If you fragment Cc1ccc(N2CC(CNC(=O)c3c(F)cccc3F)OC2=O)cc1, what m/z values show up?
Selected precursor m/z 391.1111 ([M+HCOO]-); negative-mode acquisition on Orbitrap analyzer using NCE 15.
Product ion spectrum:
44.998(5) = CHO2-; 113.020(20); 301.115(100) = C17H15F2N2O-; 345.104(12) = C18H15F2N2O3-
